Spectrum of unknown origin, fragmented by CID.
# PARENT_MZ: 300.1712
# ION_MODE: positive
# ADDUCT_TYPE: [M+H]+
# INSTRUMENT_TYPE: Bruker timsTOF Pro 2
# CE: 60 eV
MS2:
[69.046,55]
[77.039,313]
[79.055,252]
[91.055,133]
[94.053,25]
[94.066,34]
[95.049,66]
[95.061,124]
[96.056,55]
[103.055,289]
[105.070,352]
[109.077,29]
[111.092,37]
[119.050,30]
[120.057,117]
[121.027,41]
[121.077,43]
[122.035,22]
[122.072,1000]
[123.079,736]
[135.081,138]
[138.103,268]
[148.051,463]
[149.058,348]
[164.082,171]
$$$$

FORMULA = C17H21N3O2
NAME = 2-(3-methoxyphenyl)-N-[2-(propan-2-yl)pyrimidin-5-yl]propanamide
SMILES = COc1cccc(C(C)C(=O)Nc2cnc(C(C)C)nc2)c1
